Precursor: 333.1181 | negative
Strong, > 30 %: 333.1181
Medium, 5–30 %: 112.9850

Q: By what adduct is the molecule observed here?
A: [M+Cl]-
Q: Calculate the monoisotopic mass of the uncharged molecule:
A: 298.1493
Q: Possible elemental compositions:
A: C20H23Cl (-0.4 ppm), C10H21ClF2N6 (+0.9 ppm), C15H20F2N2O2 (-2.0 ppm), C8H17F3N8O (+3.2 ppm); 14 CHNOPSFCl formulas within 5 ppm
Q: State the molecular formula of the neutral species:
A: C15H20F2N2O2
Q: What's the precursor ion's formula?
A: C15H20ClF2N2O2-
Q: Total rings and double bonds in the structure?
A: 6
Q: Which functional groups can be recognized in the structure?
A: urea, benzene ring
Q: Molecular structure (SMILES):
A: CC1(C)OCCC1NC(=O)NCc1ccc(C(F)F)cc1
Q: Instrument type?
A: Orbitrap ID-X
Q: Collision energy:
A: merged NCE 15/20/60
